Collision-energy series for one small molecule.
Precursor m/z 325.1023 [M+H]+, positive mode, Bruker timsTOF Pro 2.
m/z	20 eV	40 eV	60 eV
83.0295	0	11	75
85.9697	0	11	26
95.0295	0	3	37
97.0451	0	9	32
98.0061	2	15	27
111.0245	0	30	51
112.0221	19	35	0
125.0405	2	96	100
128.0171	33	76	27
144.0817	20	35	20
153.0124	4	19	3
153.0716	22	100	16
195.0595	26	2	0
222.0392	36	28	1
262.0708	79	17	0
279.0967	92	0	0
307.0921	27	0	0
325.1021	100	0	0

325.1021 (C15H18FN2O3S+) is most intense at low collision energy but is overtaken by 125.0405 (C7H6FO+) at high collision energy.
1. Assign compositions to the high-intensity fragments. 307.0921 C15H16FN2O2S+, 279.0967 C14H16FN2OS+, 153.0716 C9H10FO+, 125.0405 C7H6FO+, 112.0221 C5H6NS+, 111.0245 C6H4FO+, 98.0061 C4H4NS+, 97.0451 C6H6F+
2. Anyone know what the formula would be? C15H17FN2O3S
3. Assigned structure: CCC(Oc1ccccc1F)C(=O)NCc1nc(CO)cs1
4. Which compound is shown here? 2-(2-fluorophenoxy)-N-{[4-(hydroxymethyl)-1,3-thiazol-2-yl]methyl}butanamide
